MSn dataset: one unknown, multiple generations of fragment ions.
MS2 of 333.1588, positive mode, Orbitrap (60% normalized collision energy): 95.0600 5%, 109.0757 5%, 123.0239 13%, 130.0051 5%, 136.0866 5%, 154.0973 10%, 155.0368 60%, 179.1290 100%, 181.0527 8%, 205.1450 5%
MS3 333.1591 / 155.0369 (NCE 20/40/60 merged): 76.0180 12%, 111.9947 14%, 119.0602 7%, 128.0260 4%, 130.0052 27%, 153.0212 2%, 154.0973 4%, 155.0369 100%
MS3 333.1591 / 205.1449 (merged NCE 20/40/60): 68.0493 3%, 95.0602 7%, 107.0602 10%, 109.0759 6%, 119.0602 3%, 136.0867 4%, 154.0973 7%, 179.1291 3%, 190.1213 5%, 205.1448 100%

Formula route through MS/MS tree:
C16H22ClN6+, minus C9H14N4 gives C7H8ClN2+
C16H22ClN6+, minus C5H5ClN2 gives C11H17N4+
adduct	[M+H]+
formula	C16H21ClN6
smiles	c1nc(N2CCN(c3nc(C)cc(N(C)C)n3)CC2)ccc1Cl
